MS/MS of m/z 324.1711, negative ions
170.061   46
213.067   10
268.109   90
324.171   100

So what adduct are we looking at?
[M-H]-
Monoisotopic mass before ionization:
325.1790
What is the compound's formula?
C19H23N3O2
Formula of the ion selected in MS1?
C19H22N3O2-
Top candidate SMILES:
CCN(CCNC(=O)c1ccc(-c2ccccc2)[nH]c1=O)C1CC1
Instrument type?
Orbitrap ID-X, MSn scans merged into one pseudo-MS2
CE:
merged NCE 20/40/45/60
